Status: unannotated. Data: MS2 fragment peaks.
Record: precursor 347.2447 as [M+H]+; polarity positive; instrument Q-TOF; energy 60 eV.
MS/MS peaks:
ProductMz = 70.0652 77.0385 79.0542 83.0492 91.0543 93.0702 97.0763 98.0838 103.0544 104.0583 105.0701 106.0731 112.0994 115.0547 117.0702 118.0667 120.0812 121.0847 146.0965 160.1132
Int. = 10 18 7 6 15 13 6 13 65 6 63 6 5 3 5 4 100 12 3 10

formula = C19H30N4O2
groups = tertiary amine; urea; benzene ring; piperazine
smiles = CN1CCN(CC(NC(=O)NCC2CCOC2)c2ccccc2)CC1
